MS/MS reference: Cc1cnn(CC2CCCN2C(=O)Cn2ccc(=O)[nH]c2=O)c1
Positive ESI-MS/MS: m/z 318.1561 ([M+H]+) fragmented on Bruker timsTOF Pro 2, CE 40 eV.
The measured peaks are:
# Mass	INTENSITY (%)
82.0298	14
84.0818	29
112.0764	8
125.0352	16
151.0871	3
153.0310	3
165.1033	7
166.1347	2
193.0980	100
236.1038	55
Collision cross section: 171.0
